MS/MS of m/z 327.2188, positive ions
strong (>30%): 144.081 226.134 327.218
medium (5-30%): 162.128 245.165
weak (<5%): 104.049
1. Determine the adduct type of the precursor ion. [M+H]+
2. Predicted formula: C19H26N4O
3. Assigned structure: CCN(CC)C(=O)C(c1ccccc1)N1CC(n2cc(C)cn2)C1
4. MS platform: Bruker timsTOF Pro 2
5. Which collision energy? 20 eV
6. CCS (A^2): 180.5
